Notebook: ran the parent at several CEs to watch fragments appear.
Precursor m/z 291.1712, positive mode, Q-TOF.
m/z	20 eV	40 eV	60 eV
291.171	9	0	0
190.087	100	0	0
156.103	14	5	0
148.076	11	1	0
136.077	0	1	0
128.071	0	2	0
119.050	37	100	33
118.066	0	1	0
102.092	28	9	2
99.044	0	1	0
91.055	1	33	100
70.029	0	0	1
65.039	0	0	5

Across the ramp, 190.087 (C11H12NO2+) is the base peak at the low end and 91.055 (C7H7+) at the high end.
ADDUCT	[M+H]+
FRAGMENTS	190.087 C11H12NO2+, 156.103 C8H14NO2+, 148.076 C9H10NO+, 119.050 C8H7O+, 102.092 C5H12NO+, 91.055 C7H7+
FORMULA	C16H22N2O3
SMILES	Cc1cccc(C(=O)NCCC(=O)N2CCOC(C)C2)c1
NAME	3-methyl-N-[3-(2-methylmorpholin-4-yl)-3-oxopropyl]benzamide
